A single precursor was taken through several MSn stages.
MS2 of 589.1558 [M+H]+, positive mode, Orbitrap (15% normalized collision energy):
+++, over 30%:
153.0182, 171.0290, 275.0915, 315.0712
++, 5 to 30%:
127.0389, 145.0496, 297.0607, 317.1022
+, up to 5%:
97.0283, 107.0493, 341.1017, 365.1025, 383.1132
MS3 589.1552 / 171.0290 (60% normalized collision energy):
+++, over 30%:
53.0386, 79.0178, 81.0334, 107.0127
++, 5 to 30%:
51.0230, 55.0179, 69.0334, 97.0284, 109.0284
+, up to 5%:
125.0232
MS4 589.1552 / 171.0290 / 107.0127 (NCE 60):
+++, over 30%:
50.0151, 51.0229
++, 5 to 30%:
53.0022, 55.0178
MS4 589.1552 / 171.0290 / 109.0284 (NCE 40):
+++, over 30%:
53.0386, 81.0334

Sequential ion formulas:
C28H29O14+, minus C21H22O9 gives C7H7O5+, minus CH4O3 gives C6H3O2+
C28H29O14+, minus C21H22O9 gives C7H7O5+, minus CH2O3 gives C6H5O2+
{"formula": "C28H28O14", "smiles": "O=C(OCC1OC(Oc2cc(O)c(C(=O)CCc3ccc(O)cc3)c(O)c2)C(O)C(O)C1O)c1cc(O)c(O)c(O)c1"}
